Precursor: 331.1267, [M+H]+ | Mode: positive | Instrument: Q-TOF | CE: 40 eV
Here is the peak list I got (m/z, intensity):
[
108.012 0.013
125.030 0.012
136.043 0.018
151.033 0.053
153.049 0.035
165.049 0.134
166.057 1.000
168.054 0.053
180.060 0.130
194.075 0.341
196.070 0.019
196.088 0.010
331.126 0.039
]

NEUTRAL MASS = 330.1184
PRECURSOR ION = C13H23N4O2S2+
FRAGMENTS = 194.075 C9H12N3S+, 180.060 C8H10N3S+, 166.057 C8H10N2S+, 165.049 C8H9N2S+, 151.033 C7H7N2S+
FORMULA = C13H22N4O2S2
RDBE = 5
GROUPS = sulfonamide, imidazole, thiazole
SMILES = CCN(CC)S(=O)(=O)N(C)Cc1c(C)nc2sc(C)cn12
